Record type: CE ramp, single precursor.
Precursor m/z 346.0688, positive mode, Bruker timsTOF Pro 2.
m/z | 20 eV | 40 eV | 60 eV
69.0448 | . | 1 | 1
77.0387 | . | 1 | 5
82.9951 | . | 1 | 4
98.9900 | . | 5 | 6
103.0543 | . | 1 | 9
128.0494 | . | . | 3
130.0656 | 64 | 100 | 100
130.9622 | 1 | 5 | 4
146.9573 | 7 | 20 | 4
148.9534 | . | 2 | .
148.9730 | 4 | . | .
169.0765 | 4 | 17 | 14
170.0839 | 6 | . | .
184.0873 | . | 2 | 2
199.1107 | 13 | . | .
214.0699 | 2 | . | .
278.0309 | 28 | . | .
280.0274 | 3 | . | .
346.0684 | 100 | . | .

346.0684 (C16H16N3O2S2+) rules the low-energy spectrum, and 130.0656 (C9H8N+) rules the high-energy one.
adduct: [M+H]+
fragments: 278.0309 C13H12NO2S2+; 169.0765 C11H9N2+; 146.9573 C4H3O2S2+; 130.0656 C9H8N+
formula: C16H15N3O2S2
smiles: S(=O)(=O)(c1cccs1)N1CC(n2ccnc2)Cc2ccccc21
